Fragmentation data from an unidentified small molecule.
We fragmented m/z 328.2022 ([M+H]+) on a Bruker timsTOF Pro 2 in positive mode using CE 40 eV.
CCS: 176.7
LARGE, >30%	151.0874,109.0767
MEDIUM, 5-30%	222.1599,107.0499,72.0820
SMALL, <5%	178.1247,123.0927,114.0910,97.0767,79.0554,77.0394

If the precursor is [M+H]+, then M = 328.2022 - 1.0073 = 327.1949 Da.
formula_candidates=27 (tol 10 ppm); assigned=C19H25N3O2; error=+0.8 ppm; rdbe=9
Annotated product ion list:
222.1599 C12H20N3O+, loss of C7H6O
151.0874 C8H11N2O+, loss of C11H15NO
109.0767 C6H9N2+, loss of C13H17NO2
107.0499 C7H7O+, loss of C12H19N3O
97.0767 C5H9N2+, loss of C14H17NO2
72.0820 C4H10N+, loss of C15H16N2O2
The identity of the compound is Cc1n[nH]c(C)c1CCC(=O)N1Cc2ccccc2OC(C)(C)C1, formula C19H25N3O2.
